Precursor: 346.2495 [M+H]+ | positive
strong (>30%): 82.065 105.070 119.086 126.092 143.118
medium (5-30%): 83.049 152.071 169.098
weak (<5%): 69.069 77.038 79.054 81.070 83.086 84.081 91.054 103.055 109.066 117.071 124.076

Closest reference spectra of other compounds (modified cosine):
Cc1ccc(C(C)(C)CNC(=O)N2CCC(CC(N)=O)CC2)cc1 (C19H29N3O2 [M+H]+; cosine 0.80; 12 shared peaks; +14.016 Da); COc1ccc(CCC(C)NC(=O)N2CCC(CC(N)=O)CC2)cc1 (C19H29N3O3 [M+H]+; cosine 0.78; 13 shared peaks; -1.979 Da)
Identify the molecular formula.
C20H31N3O2
In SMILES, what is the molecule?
C1CN(C(=O)NC(c2ccccc2C)C(C)(C)C)CCC1CC(N)=O
Substance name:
4-(carbamoylmethyl)-N-[2,2-dimethyl-1-(2-methylphenyl)propyl]piperidine-1-carboxamide
Which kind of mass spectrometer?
Bruker timsTOF Pro 2
Collision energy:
40 eV
Collision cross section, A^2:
184.4
